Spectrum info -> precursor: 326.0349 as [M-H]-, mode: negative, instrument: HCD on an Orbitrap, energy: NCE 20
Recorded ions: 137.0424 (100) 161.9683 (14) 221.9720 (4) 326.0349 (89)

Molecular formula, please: C14H17NO2S3
Substructures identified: sulfonamide; thioether; benzene ring; thiophene
Structure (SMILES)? c1ccc(CSCCNS(=O)(=O)c2cccs2)c(C)c1
